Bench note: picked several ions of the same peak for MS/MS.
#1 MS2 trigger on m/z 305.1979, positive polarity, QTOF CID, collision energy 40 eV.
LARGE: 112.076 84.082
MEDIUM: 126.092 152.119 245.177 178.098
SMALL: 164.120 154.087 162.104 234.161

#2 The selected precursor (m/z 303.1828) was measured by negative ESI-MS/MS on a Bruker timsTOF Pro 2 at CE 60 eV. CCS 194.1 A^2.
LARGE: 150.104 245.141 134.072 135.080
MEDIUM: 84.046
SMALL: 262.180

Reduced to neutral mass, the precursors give 304.1906 from 305.1979 as [M+H]+; 304.1901 from 303.1828 as [M-H]-.
Question: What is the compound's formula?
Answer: C16H24N4O2
Question: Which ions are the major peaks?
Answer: from the [M-H]- precursor, 245.141 C13H17N4O-; 150.104 C8H12N3-; 134.072 C7H8N3-; 84.046 C4H6NO-
Question: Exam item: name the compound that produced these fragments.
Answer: 1-acetyl-N-(2-tert-butylpyrimidin-5-yl)piperidine-3-carboxamide
Question: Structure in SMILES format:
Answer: CC(=O)N1CCCC(C(=O)Nc2cnc(C(C)(C)C)nc2)C1
